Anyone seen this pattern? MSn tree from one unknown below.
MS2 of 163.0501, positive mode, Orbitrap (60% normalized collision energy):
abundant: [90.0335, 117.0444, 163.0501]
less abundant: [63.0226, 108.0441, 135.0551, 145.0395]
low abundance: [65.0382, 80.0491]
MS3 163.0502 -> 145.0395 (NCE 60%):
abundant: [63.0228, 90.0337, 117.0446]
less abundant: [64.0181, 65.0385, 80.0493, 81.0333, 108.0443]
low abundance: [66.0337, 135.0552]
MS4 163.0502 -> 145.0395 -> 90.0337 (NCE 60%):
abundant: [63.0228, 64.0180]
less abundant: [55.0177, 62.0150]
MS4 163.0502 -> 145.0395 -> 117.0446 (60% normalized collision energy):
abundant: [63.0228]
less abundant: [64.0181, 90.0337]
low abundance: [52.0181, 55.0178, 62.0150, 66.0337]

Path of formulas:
C8H7N2O2+ -(H2O)-> C8H5N2O+ -(C2HNO)-> C6H4N+
C8H7N2O2+ -(H2O)-> C8H5N2O+ -(CO)-> C7H5N2+
1. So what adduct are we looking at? [M+H]+
2. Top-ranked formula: C8H6N2O2
3. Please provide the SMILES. c1(C(=O)O)c[nH]c2cccnc12
